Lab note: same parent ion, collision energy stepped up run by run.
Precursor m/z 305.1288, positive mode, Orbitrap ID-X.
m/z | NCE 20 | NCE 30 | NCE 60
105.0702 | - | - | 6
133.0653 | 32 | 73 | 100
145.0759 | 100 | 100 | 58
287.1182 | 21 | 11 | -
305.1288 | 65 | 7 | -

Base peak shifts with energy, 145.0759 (C9H9N2+) first, then 133.0653 (C9H9O+) at the top of the ramp.
Question: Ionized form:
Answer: [M+H]+
Question: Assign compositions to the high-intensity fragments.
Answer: 287.1182 C19H15N2O+; 145.0759 C9H9N2+; 133.0653 C9H9O+
Question: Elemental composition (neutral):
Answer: C19H16N2O2
Question: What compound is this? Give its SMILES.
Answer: O=C(Cc1ccc2c(c1)CCO2)Nc1cccc2cccnc12
